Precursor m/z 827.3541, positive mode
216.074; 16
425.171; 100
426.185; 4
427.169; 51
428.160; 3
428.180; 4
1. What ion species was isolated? [2M+Na]+
2. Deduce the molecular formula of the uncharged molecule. C21H27ClN4O2
3. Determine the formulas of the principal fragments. 216.074 C9H11N3NaO2+
4. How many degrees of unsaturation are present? 10
5. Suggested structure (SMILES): CC1(C)C(c2ccccc2Cl)CCN1C(=O)Nc1cnn(CC2CCCO2)c1
6. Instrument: Bruker timsTOF Pro 2
7. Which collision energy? 60 eV
8. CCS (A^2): 281.7
